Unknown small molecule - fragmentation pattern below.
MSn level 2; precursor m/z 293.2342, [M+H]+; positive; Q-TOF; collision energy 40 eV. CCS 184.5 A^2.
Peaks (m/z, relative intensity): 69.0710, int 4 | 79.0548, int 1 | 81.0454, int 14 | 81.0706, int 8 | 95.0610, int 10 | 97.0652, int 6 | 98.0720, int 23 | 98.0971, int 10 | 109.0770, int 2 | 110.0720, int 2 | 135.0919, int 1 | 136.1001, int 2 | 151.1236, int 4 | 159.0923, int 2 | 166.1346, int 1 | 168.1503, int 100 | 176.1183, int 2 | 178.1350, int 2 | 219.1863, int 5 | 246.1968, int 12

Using [M+H]+, the arithmetic 293.2342 - 1.0073 gives 292.2269 Da for M.
Within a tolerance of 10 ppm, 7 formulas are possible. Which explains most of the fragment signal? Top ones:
C13H29FN4O2 -1.8 ppm, 5%
C16H28N4O +2.1 ppm, 79%
C14H33N2O2P -3.6 ppm, 5%
C9H25FN10 +7.4 ppm, 68%
The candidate C16H28N4O wins on explained fragment intensity; error +2.1 ppm, RDBE 5.
Diagnostic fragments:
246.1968 C15H24N3+, loss of CH5NO
168.1503 C9H18N3+, loss of C7H11NO
151.1236 C9H15N2+, loss of C7H14N2O
98.0971 C6H12N+, loss of C10H17N3O
98.0720 C4H8N3+, loss of C12H21NO
97.0652 C6H9O+, loss of C10H20N4
95.0610 C5H7N2+, loss of C11H22N2O
81.0706 C6H9+, loss of C10H20N4O
81.0454 C4H5N2+, loss of C12H24N2O
Fragment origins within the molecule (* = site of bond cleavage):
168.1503 *Nc1cnn(CCC(C)C)c1C
151.1236 *c1cnn(CCC(C)C)c1C
98.0971 *C1(CN)CCCC1
98.0720 *Nc1cnn(*)c1C
Final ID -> Cc1c(NC(=O)C2(CN)CCCC2)cnn1CCC(C)C | C16H28N4O
